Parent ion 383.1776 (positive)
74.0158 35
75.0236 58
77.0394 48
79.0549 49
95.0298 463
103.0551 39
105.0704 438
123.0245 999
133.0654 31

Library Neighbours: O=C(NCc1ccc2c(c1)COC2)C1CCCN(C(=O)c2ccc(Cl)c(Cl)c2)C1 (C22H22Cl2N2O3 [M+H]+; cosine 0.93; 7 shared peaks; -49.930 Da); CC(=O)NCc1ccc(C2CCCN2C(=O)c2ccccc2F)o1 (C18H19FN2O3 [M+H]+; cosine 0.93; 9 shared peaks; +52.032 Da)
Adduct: [M+H]+
Neutral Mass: 382.1693
Formula: C22H23FN2O3
Precursor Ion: C22H24FN2O3+
Groups: amide, benzene ring, piperidine, aryl fluoride
Smiles: O=C(NCc1ccc2c(c1)COC2)C1CCCN(C(=O)c2ccc(F)cc2)C1
Instrument: Bruker timsTOF Pro 2
Collision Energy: 60 eV
Ccs: 194.3
